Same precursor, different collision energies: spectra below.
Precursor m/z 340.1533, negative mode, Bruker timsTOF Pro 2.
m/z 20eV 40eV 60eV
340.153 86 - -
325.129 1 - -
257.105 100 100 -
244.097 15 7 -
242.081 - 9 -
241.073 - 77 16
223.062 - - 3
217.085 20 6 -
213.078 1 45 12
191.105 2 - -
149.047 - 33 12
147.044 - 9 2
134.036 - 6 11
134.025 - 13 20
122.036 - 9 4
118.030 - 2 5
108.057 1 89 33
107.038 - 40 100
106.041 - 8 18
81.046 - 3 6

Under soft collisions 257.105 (C13H13N4O2-) leads; under hard collisions 107.038 (C4H3N4-) leads.
Ionized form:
[M-H]-
What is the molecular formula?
C16H19N7O2
Candidate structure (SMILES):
COc1ccccc1NC(=O)c1c(C)n[nH]c1NCc1cnnn1C
